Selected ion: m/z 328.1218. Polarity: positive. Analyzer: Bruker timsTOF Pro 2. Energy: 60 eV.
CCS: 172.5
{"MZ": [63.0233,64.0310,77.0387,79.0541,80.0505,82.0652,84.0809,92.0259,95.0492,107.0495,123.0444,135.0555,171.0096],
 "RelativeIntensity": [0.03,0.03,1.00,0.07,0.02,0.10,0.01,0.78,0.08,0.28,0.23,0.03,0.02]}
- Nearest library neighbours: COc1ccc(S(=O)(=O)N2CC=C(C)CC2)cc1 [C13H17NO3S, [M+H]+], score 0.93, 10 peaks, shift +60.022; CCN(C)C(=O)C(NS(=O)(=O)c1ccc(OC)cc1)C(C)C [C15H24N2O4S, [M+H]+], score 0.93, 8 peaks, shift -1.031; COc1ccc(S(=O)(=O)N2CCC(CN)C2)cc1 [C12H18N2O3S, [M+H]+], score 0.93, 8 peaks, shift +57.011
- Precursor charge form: [M+H]+
- neutral_monoisotopic_mass: 327.1140
- What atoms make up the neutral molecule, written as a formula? C15H21NO5S
- What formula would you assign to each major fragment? 123.0444 C7H7O2+, 107.0495 C7H7O+, 92.0259 C6H4O+, 82.0652 C5H8N+, 77.0387 C6H5+
- Canonical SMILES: CCOC(=O)C1CCN(S(=O)(=O)c2ccc(OC)cc2)CC1
